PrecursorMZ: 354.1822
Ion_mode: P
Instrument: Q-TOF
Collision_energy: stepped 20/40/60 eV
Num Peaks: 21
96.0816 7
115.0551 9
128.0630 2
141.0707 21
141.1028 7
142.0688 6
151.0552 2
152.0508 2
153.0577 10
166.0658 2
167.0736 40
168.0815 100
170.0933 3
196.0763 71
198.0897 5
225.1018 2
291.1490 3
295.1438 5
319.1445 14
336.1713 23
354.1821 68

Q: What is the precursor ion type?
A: [M+H]+
Q: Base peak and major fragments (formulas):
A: 196.0763 C13H10NO+; 168.0815 C12H10N+; 167.0736 C12H9N+
Q: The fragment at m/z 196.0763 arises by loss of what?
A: C7H14N2O2
Q: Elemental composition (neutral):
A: C20H23N3O3
Q: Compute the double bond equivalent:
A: 11
Q: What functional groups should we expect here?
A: amide, alcohol, benzene ring, pyridine, piperidine
Q: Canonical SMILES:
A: C(C(N)=O)C1(O)CCCN(C(=O)c2cncc(-c3ccc(C)cc3)c2)C1
